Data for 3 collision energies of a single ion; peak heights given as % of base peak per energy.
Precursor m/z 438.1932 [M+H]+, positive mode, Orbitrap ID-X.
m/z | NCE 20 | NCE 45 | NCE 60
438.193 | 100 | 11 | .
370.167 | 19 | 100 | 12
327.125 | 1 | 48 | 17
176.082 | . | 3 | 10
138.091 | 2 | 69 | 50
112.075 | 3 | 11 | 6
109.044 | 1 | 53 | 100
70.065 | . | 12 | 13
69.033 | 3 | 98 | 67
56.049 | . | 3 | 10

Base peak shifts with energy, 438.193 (C23H25FN5O3+) first, then 109.044 (C7H6F+) at the top of the ramp.
{"fragments": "370.167 C19H21FN5O2+, 327.125 C17H16FN4O2+, 138.091 C8H12NO+, 112.075 C6H10NO+, 109.044 C7H6F+, 70.065 C4H8N+, 69.033 C4H5O+", "formula": "C23H24FN5O3", "smiles": "Cn1c(=O)n(Cc2ccccc2F)c(=O)c2c(N3CCN(C(=O)C4CC4)CC3)ccnc21"}
